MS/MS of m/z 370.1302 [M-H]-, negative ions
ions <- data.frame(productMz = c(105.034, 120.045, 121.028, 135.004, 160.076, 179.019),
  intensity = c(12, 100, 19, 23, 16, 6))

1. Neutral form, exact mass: 371.1369
2. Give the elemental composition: C20H21NO6
3. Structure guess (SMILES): COc1ccc(CNC(=O)CCc2ccc3c(c2)OCCO3)cc1C(=O)O
4. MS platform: Bruker timsTOF Pro 2
5. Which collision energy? 60 eV
6. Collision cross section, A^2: 201.7
